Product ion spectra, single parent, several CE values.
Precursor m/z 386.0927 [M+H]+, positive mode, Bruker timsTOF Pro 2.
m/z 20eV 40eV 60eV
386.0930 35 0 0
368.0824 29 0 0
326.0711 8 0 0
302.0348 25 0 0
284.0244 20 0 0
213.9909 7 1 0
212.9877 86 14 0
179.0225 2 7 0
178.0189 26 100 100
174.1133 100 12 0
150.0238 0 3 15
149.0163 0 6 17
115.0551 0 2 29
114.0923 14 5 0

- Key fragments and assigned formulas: 368.0824 C18H20Cl2NO3+, 302.0348 C13H14Cl2NO3+, 284.0244 C13H12Cl2NO2+, 212.9877 C10H7Cl2O+, 174.1133 C8H16NO3+, 150.0238 C9H7Cl+, 149.0163 C9H6Cl+, 115.0551 C9H7+
- Neutral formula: C18H21Cl2NO4
- Best-matching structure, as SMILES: O=C(O)CCN(C(=O)C1CC1c1ccc(Cl)cc1Cl)C1CCOCC1
